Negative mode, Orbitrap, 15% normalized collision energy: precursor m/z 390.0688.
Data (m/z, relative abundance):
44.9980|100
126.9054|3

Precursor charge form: [M+HCOO]-. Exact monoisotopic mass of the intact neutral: 345.0705. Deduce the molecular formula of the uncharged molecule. C14H19NO5S2. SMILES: CS(=O)(=O)C1CCN(S(=O)(=O)c2ccc3c(c2)CCCO3)C1.
